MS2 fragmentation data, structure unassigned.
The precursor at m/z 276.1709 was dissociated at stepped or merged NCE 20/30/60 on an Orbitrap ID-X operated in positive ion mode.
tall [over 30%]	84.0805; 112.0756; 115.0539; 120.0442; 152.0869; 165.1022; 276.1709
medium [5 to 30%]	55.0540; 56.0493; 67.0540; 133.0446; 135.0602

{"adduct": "[M+H]+", "neutral_mass": "275.1634", "precursor_ion": "C15H22N3O2+", "fragments": "165.1022 C9H13N2O+, 120.0442 C7H6NO+, 112.0756 C6H10NO+, 84.0805 C5H10N+, 55.0540 C4H7+", "formula": "C15H21N3O2", "rdbe": "7", "groups": "amide; secondary amine; benzene ring; pyrrolidine", "smiles": "CCNC(=O)c1ccc(NC(=O)C2(C)CCNC2)cc1"}
